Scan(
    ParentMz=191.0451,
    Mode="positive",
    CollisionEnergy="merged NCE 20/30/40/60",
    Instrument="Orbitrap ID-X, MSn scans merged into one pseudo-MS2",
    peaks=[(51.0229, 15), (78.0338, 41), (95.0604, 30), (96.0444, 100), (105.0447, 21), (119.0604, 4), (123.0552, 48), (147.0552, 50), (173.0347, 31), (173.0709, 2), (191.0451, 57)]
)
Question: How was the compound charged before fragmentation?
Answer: [M+H]+
Question: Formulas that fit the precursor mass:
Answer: C9H6N2O3 (-0.1 ppm), C6H10ClF3O (+3.1 ppm), C5H10F3O2P (+4.1 ppm), C4H9F3N2OS (-5.0 ppm); 5 CHNOPSFCl formulas within 5 ppm
Question: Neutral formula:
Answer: C9H6N2O3
Question: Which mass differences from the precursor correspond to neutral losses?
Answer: H2O (water) to 173.0347; CO2 (carbon dioxide) to 147.0552
Question: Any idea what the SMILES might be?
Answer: O=C(O)c1cnc2ccccn2c1=O
